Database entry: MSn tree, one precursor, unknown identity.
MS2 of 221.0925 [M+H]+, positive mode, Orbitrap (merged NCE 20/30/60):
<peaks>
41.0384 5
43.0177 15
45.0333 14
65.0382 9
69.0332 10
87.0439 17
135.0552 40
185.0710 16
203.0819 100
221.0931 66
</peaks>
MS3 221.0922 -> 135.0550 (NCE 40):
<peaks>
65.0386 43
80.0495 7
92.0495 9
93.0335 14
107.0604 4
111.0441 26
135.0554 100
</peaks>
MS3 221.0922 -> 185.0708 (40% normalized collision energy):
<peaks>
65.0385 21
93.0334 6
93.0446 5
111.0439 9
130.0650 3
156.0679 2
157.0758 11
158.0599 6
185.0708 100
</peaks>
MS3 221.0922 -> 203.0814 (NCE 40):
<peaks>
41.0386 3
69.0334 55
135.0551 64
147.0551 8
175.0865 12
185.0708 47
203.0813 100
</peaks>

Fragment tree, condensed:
C11H13N2O3+ -(C4H6O2)-> C7H7N2O+
C11H13N2O3+ -(H4O2)-> C11H9N2O+
C11H13N2O3+ -(H2O)-> C11H11N2O2+
1. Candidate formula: C11H12N2O3
2. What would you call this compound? 4-[(1,3-benzoxazol-2-yl)amino]butanoic acid
3. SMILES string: o1c(NCCCC(=O)O)nc2ccccc12
